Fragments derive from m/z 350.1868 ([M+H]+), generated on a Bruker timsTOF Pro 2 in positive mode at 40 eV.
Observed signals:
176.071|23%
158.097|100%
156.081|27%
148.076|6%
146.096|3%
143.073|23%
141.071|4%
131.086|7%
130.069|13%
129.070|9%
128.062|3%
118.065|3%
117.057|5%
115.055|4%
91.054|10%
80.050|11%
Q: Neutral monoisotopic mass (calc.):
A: 349.1790
Q: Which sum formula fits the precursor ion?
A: C21H24N3O2+
Q: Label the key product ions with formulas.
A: 176.071 C10H10NO2+, 158.097 C11H12N+, 156.081 C11H10N+, 148.076 C9H10NO+, 143.073 C10H9N+, 129.070 C10H9+, 117.057 C8H7N+, 91.054 C7H7+
Q: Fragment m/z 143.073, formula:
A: C10H9N+
Q: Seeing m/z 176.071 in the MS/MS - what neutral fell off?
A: C11H14N2
Q: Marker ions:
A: 91.054 = benzyl/tropylium
Q: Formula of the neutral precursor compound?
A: C21H23N3O2
Q: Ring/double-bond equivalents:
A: 12
Q: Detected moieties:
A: amide; aniline nitrogen; benzene ring
Q: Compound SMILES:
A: CC(=O)Nc1cc(C(=O)NCc2cccc(N3CC=CC3)c2)ccc1C
